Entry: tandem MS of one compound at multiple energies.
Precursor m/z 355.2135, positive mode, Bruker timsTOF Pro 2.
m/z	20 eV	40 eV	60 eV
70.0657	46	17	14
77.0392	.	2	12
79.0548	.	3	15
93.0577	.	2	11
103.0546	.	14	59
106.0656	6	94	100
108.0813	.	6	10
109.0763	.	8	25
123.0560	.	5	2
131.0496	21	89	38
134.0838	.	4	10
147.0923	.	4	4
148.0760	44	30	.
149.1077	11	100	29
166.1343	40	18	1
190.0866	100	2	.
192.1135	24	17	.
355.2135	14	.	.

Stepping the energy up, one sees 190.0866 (C11H12NO2+) lose its lead to 106.0656 (C7H8N+).
Adduct: [M+H]+
Fragments: 192.1135 C10H14N3O+; 190.0866 C11H12NO2+; 166.1343 C9H16N3+; 149.1077 C9H13N2+; 148.0760 C9H10NO+; 134.0838 C8H10N2+; 131.0496 C9H7O+; 109.0763 C6H9N2+
Formula: C20H26N4O2
Smiles: CC(=O)NC(CC(=O)N1CCCC1c1c(C)n[nH]c1C)c1ccccc1
